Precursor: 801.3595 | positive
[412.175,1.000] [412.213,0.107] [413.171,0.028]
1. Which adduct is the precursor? [2M+Na]+
2. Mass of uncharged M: 389.1852
3. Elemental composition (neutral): C22H23N5O2
4. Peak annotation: 412.175 C22H23N5NaO2+
5. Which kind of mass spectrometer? Bruker timsTOF Pro 2
6. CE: 40 eV
7. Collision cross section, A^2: 273.3
